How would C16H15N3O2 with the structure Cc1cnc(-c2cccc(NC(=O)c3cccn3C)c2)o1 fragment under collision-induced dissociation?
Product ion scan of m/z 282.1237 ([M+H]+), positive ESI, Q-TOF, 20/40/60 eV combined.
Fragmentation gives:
m/z;Abundance;assignment
82.065;100;C5H8N+
108.045;74;C6H6NO+
282.124;41;C16H16N3O2+
201.066;27;C11H9N2O2+
80.050;16;C5H6N+
67.042;10;C4H5N+
118.029;6;C7H4NO+
158.060;6;C10H8NO+
173.071;5;C10H9N2O+
90.034;5;C6H4N+
146.025;4;
103.055;3;
